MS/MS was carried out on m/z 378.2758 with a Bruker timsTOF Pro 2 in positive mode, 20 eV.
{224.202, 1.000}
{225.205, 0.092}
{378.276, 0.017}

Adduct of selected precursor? [M+H]+
Monoisotopic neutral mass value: 377.2678
What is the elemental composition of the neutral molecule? C21H35N3O3
Peak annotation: 224.202 C14H26NO+
Which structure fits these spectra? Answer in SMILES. C1CCCC(OCCN2CCCCC2c2nnc(C3CCOCC3)o2)CC1
